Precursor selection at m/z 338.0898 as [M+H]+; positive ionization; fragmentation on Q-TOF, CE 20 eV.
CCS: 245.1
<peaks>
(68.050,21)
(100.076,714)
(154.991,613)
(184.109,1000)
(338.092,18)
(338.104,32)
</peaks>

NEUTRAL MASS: 337.0829
CANDIDATE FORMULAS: C15H16ClN3O4 (-1.2 ppm), C16H12ClN7 (-5.2 ppm), C13H15ClF3N3O2 (+6.0 ppm), C11H20ClN5OS2 (+8.1 ppm); 85 CHNOPSFCl formulas within 10 ppm
FORMULA: C15H16ClN3O4
GROUPS: amide; phenol; methoxy; benzene ring; pyrrolidine; aryl chloride
SMILES: COC1CC(c2nc(C)no2)N(C(=O)c2ccc(Cl)cc2O)C1
